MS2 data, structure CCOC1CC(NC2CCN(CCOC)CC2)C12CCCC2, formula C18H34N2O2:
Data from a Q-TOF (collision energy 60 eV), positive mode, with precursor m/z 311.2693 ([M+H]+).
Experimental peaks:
68.049   0.03
70.065   0.03
77.039   0.34
79.054   1.00
80.050   0.03
81.071   0.13
82.065   0.14
84.080   0.06
88.075   0.40
91.054   0.23
94.065   0.03
96.081   0.07
97.066   0.03
98.096   0.08
107.085   0.05
110.097   0.05
111.092   0.21
114.092   0.03
124.110   0.03
142.122   0.13
